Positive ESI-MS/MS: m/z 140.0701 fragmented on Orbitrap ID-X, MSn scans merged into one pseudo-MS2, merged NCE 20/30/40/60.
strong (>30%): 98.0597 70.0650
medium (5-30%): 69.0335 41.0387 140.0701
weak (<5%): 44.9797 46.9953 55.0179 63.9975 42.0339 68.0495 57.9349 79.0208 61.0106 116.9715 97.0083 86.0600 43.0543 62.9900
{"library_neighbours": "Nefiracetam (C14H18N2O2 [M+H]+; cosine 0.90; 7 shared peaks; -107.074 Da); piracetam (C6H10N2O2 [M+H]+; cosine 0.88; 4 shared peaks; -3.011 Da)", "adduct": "[M+H-H2O]+", "formula": "C7H11NO3", "fragments": "98.0597 C5H8NO+; 70.0650 C4H8N+; 69.0335 C4H5O+; 55.0179 C3H3O+; 41.0387 C3H5+", "diagnostic_ions": "70.0650 = pyrrolinium (proline/pyrrolidine immonium)", "smiles": "C(CC(=O)O)N1CCCC1=O"}
